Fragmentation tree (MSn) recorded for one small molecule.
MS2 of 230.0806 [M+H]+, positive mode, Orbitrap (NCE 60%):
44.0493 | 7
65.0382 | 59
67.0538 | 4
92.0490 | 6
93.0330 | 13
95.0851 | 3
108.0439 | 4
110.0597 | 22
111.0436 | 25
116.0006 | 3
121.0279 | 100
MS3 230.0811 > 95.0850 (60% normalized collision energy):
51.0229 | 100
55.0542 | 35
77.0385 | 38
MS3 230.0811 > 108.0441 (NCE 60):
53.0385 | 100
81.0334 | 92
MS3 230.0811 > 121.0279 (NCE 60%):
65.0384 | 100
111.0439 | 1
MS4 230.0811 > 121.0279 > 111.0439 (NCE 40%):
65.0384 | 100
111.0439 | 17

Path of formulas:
C13H12NO3+ -(C7H6O2)-> C6H6NO+
C13H12NO3+ -(C6H7NO)-> C7H5O2+
FORMULA	C13H11NO3
SMILES	O=C(Nc1ccc(O)cc1)c1ccccc1O
NAME	osalmid
